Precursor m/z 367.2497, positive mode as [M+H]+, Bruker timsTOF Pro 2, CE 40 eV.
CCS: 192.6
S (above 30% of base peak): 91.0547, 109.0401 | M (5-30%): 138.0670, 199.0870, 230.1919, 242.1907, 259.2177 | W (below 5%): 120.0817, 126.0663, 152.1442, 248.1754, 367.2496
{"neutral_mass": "366.2420", "fragments": "242.1907 C17H24N+, 230.1919 C16H24N+, 138.0670 C6H8N3O+, 109.0401 C5H5N2O+, 91.0547 C7H7+", "formula": "C22H30N4O", "smiles": "Cc1nc(C(=O)N2CC(C)(C)C2C2CCN(Cc3ccccc3)CC2)c[nH]1"}
